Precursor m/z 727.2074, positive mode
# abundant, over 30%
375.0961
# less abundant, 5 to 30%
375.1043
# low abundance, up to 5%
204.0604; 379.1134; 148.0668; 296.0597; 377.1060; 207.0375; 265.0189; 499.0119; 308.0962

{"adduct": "[2M+Na]+", "neutral_mass": "352.1084", "formula": "C17H13FN6O2", "instrument": "Bruker timsTOF Pro 2", "collision_energy": "stepped 20/40/60 eV", "ccs": "250.2"}
